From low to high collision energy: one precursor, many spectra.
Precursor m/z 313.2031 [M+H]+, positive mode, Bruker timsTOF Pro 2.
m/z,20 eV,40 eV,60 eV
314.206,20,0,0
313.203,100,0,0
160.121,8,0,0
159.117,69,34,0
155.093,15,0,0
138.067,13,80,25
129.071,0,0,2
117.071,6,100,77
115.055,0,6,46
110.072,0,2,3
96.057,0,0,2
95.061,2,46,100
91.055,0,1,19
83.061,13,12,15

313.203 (C18H25N4O+) rules the low-energy spectrum, and 95.061 (C5H7N2+) rules the high-energy one.
Fragments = 159.117 C12H15+; 155.093 C6H11N4O+; 138.067 C6H8N3O+; 117.071 C9H9+; 115.055 C9H7+; 95.061 C5H7N2+; 91.055 C7H7+; 83.061 C4H7N2+
Formula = C18H24N4O
Smiles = CC(C)c1ccc2c(c1)C(NC(=O)NCc1ccnn1C)CC2
